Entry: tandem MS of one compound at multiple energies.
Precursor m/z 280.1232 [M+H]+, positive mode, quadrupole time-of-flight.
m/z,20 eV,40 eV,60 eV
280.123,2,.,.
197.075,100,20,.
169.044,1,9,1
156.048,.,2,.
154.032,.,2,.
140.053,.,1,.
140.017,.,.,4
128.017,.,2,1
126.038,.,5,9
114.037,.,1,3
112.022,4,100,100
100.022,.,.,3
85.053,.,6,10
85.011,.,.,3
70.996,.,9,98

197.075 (C9H13N2OS+) rules the low-energy spectrum, and 112.022 (C5H6NS+) rules the high-energy one.
- Neutral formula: C12H17N5OS
- Which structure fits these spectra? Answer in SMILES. Cc1nc(CN2CCOCC2c2ncnn2C)cs1
